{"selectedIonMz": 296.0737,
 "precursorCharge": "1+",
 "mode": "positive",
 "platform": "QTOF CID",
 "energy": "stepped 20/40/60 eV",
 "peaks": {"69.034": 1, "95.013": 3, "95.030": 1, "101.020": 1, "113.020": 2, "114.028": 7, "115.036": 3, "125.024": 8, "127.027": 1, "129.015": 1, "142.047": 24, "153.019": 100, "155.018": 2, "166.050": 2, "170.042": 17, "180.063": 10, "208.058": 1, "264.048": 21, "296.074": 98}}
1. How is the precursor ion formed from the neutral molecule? [M+H]+
2. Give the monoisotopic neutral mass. 295.0656
3. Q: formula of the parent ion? C14H12F2NO4+
4. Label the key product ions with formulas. 264.048 C13H8F2NO3+; 153.019 C7H5O4+; 142.047 C7H6F2N+
5. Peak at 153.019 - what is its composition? C7H5O4+
6. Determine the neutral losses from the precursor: CH4O (methanol) to 264.048
7. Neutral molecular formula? C14H11F2NO4
8. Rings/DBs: 9
9. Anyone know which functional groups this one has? ester; amide; methoxy; benzene ring; furan; aryl fluoride
10. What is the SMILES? COC(=O)c1ccc(C(=O)N(C)c2ccc(F)c(F)c2)o1
